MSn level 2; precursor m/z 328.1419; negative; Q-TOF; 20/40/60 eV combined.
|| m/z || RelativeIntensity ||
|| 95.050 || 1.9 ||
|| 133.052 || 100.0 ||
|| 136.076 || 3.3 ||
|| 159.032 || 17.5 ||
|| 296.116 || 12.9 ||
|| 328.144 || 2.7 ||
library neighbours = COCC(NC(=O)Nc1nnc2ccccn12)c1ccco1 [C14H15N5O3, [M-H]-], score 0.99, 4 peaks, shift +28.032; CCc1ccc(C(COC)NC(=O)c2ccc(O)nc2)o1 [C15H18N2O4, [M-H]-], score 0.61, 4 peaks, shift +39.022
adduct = [M-H]-
formula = C16H19N5O3
neutral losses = CH4O (methanol) to 296.116
groups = methoxy, urea, pyridine, furan
smiles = CCc1ccc(C(COC)NC(=O)Nc2nnc3ccccn23)o1
name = 3-[1-(5-ethylfuran-2-yl)-2-methoxyethyl]-1-{[1,2,4]triazolo[4,3-a]pyridin-3-yl}urea
